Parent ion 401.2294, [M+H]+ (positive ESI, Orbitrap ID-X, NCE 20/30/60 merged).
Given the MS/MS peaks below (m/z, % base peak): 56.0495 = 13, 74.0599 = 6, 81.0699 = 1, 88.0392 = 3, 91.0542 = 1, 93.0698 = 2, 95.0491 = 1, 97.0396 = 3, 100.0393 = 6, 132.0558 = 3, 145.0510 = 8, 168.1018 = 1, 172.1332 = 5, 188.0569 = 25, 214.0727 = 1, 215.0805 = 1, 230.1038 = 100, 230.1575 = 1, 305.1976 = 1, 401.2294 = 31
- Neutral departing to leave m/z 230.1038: C9H17NO2
- Which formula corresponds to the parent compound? C20H28N6O3
- What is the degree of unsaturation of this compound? 10
- Groups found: urea; pyrazole; pyrimidine
- SMILES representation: CC(C)c1cc(NC(=O)N2CCOC3(CCOCC3)CC2)n(-c2ncccn2)n1
